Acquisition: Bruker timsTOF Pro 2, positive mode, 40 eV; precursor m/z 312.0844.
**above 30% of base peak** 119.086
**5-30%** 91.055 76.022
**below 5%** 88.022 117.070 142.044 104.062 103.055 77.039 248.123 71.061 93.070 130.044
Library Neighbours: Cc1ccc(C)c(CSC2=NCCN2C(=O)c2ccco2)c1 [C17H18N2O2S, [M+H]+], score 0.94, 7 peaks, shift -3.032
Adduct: [M+H]+
Formula: C13H17N3O2S2
Fragments: 119.086 C9H11+, 117.070 C9H9+, 91.055 C7H7+
Smiles: Cc1ccc(C)c(CS(=O)(=O)c2nnc(N(C)C)s2)c1
Name: 5-[(2,5-dimethylphenyl)methanesulfonyl]-N,N-dimethyl-1,3,4-thiadiazol-2-amine
